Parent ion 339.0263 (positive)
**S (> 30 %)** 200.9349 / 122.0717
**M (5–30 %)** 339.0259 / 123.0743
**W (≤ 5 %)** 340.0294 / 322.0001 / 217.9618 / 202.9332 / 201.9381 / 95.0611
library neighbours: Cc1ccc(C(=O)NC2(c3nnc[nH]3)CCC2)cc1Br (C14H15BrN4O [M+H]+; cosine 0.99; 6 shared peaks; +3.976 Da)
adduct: [M+H]+
formula: C13H12BrFN4O
smiles: O=C(NC1(c2nnc[nH]2)CCC1)c1ccc(F)cc1Br
instrument: Bruker timsTOF Pro 2
collision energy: 20 eV
